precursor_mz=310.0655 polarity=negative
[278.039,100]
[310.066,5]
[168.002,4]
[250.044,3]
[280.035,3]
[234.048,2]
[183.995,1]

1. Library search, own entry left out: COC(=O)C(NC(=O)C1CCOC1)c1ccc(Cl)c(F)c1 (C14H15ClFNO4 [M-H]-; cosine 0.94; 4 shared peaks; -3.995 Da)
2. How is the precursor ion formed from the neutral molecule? [M-H]-
3. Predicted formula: C15H15ClFNO3
4. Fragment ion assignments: 278.039 C14H10ClFNO2-, 250.044 C13H10ClFNO-, 168.002 C8H4ClFN-
5. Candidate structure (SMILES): COC(=O)C(NC(=O)C1CC=CC1)c1ccc(Cl)c(F)c1
6. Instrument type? Bruker timsTOF Pro 2
7. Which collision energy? 20 eV
8. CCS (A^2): 167.0
